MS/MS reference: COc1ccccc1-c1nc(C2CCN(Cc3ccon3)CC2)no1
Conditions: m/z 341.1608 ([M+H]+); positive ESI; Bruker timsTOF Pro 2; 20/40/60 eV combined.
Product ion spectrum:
341.1614; 100% C18H21N4O3+ | 135.0445; 81% | 272.1404; 14% C15H18N3O2+ | 77.0389; 11% C6H5+ | 229.0979; 9% C13H13N2O2+ | 96.0813; 5% C6H10N+ | 92.0259; 4% | 163.0876; 4% C9H11N2O+
Ion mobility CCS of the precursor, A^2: 176.8
